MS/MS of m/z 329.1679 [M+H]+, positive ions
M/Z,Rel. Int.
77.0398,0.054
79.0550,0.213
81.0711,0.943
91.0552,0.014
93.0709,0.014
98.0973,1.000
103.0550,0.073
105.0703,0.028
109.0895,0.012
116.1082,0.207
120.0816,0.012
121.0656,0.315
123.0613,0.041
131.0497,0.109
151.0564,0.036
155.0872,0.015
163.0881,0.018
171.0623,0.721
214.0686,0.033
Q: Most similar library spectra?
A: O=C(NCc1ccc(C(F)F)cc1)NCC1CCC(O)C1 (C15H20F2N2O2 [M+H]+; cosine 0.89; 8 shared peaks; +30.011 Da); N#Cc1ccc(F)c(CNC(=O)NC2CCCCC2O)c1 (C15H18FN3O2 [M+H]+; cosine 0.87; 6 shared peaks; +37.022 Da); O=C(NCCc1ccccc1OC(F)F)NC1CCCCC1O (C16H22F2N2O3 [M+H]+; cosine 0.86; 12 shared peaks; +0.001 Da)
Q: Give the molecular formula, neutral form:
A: C16H22F2N2O3
Q: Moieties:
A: alcohol; urea; benzene ring
Q: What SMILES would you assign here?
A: O=C(NCCc1ccc(OC(F)F)cc1)NCC1CCCC1O
Q: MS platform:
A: Bruker timsTOF Pro 2
Q: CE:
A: 40 eV
Q: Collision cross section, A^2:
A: 168.1
